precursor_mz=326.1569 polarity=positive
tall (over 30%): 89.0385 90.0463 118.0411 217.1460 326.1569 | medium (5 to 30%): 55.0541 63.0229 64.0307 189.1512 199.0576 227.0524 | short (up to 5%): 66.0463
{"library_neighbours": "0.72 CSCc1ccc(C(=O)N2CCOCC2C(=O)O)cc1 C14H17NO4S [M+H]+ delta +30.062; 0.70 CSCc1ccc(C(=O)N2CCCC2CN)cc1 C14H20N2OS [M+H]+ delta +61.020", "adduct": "[M+H]+", "neutral_mass": "325.1500", "formula": "C20H23NOS", "precursor_ion": "C20H24NOS+", "fragments": "217.1460 C14H19NO+; 189.1512 C13H19N+; 118.0411 C8H6O+; 90.0463 C7H6+; 89.0385 C7H5+", "groups": "amide; thioether; benzene ring", "smiles": "c1ccccc1SCc1ccc(C(=O)N2CCCCCC2)cc1", "instrument": "Orbitrap ID-X, MSn scans merged into one pseudo-MS2", "collision_energy": "stepped or merged NCE 20/40/45/60"}
